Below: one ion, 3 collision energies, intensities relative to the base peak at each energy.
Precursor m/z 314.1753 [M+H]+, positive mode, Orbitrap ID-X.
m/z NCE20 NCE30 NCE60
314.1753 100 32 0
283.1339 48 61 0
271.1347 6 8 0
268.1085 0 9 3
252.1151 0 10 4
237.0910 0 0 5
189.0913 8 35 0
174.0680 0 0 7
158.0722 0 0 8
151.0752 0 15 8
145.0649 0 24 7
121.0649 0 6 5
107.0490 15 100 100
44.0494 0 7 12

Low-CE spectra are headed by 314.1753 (C19H24NO3+); high-CE spectra are headed by 107.0490 (C7H7O+).
Elemental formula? C19H23NO3. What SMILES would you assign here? c1(OC)cc2c(cc1OC)CCN(C)C2Cc1ccc(O)cc1. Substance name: Armepavine. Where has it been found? Nelumbo nucifera, Berberis integerrima, Berberis turcomanica and others.
